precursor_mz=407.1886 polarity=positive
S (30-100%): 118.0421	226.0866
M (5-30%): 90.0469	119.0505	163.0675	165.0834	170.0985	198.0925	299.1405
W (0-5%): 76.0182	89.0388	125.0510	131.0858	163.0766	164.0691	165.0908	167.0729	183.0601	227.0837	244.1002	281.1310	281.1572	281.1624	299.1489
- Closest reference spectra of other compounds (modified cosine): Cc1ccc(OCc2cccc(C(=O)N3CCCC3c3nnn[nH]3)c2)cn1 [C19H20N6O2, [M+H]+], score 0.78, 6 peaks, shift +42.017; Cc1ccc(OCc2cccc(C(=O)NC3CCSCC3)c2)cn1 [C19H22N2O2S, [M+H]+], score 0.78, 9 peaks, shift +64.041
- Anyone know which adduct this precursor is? [M+H]+
- Possible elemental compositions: C23H23FN4O2 (+2.0 ppm), C17H33F3O3S2 (-2.5 ppm), C10H25F3N10O2S (-5.3 ppm), C16H28FN4O5P (+7.9 ppm), C11H30N6O8S (-8.0 ppm); 127 CHNOPSFCl formulas within 10 ppm
- Best-fit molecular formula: C23H23FN4O2
- Ring/double-bond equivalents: 14
- Structure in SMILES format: Cc1ccc(OCc2cccc(C(=O)NC3CCN(c4ncccc4F)C3)c2)cn1
- MS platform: Bruker timsTOF Pro 2
- Which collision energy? 40 eV
- CCS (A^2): 260.8
